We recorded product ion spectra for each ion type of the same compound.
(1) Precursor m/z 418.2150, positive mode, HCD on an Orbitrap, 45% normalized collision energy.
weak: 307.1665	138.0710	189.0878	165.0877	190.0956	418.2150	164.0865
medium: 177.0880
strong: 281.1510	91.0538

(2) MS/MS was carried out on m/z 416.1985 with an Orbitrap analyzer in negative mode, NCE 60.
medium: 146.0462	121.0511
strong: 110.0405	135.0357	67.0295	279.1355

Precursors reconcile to 417.2077 from 418.2150 as [M+H]+, 417.2058 from 416.1985 as [M-H]-.
Question: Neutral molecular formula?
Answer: C23H24FN7
Question: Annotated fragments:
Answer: from the [M-H]- precursor, 279.1355 C15H15N6-; 146.0462 C6H4N5-; 110.0405 C6H5FN-
Question: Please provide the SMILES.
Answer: Cn1ncc2c(NCc3ccccc3)nc(N3CCN(c4ccc(F)cc4)CC3)nc21
